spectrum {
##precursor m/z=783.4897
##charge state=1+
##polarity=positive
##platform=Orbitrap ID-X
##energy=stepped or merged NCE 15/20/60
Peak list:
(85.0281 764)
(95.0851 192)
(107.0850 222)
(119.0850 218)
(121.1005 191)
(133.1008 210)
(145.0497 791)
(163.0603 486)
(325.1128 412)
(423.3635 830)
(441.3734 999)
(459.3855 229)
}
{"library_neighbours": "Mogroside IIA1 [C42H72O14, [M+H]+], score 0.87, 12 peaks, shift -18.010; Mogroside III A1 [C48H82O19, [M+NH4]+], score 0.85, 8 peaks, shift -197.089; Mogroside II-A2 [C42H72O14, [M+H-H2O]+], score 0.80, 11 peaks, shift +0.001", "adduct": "[M+H-H2O]+", "formula": "C42H72O14", "fragments": "441.3734 C30H49O2+, 423.3635 C30H47O+, 145.0497 C6H9O4+", "groups": "alcohol; glycoside; steroid-type tetracycle", "smiles": "C1CC2(C)C3CC=C4C(CCC(O)C4(C)C)C3(C)C(O)CC2(C)C1C(C)CCC(OC1OC(CO)C(O)C(O)C1OC1OC(CO)C(O)C(O)C1O)C(C)(C)O", "name": "Mogroside II-A"}
